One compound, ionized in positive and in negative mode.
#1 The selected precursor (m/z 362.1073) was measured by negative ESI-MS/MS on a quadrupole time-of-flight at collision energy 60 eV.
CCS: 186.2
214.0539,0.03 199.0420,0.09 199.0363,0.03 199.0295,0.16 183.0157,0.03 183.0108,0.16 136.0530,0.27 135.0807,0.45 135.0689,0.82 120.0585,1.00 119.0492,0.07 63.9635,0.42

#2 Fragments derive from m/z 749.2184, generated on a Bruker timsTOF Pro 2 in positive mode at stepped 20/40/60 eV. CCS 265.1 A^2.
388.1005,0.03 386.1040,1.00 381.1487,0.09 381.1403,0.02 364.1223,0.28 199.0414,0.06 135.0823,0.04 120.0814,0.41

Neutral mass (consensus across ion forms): 363.1146 from 362.1073 as [M-H]-; 363.1146 from 749.2184 as [2M+Na]+
{"formula": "C18H21NO5S", "fragments": "from the [2M+Na]+ precursor, 386.1040 C18H21NNaO5S+; 199.0414 C9H11O3S+; 120.0814 C8H10N+", "smiles": "c1cc(S(=O)(=O)NC(Cc2ccccc2)C(=O)O)c(C)c(C)c1OC", "name": "(2S)-2-(4-methoxy-2,3-dimethylbenzenesulfonamido)-3-phenylpropanoic acid"}
